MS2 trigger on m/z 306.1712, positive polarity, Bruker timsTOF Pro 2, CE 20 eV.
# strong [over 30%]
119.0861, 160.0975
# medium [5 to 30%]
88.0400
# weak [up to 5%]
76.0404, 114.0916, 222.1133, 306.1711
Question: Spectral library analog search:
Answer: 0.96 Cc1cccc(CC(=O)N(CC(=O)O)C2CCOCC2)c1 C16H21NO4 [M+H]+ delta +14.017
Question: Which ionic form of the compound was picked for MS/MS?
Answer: [M+H]+
Question: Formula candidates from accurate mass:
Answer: C17H23NO4 (+4.0 ppm), C7H22ClF2N9 (-5.1 ppm), C11H24N5O3P (+7.4 ppm), C12H23F4NO3 (+8.2 ppm), C18H24FNS (+8.4 ppm); 19 CHNOPSFCl formulas within 10 ppm
Question: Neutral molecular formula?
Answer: C17H23NO4
Question: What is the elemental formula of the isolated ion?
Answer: C17H24NO4+
Question: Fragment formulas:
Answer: 222.1133 C12H16NO3+, 160.0975 C7H14NO3+, 119.0861 C9H11+, 114.0916 C6H12NO+, 88.0400 C3H6NO2+
Question: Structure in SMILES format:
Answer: CCc1ccc(CC(=O)N(CC(=O)O)C2CCOCC2)cc1
